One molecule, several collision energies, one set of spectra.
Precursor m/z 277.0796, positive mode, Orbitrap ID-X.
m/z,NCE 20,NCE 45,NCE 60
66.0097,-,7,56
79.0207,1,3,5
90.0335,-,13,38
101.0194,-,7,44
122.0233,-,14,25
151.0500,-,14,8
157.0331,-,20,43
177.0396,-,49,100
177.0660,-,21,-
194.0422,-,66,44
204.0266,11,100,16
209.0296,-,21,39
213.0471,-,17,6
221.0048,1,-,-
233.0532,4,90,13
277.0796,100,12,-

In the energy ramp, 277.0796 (C11H12F3N2O3+) starts as the base peak and 177.0396 (C7H6F3NO+) ends as it.
ADDUCT: [M+H]+
FRAGMENTS: 233.0532 C9H8F3N2O2+; 213.0471 C9H7F2N2O2+; 204.0266 C8H5F3NO2+; 177.0660 C9H9N2O2+; 177.0396 C7H6F3NO+; 157.0331 C7H5F2NO+; 151.0500 C7H7N2O2+; 122.0233 C6H4NO2+
FORMULA: C11H11F3N2O3
SMILES: c1c(C(=O)N2CC(O)C2)ccnc1OCC(F)(F)F
